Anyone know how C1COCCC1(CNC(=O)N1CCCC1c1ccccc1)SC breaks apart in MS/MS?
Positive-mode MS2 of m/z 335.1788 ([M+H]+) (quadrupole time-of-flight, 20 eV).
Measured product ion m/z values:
intense [30-100%]: 174.092 / 191.118 / 287.176. moderate [5-30%]: 97.066 / 131.086 / 145.069 / 257.166 / 335.180. faint [0-5%]: 105.034 / 148.113.
CCS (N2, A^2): 177.5
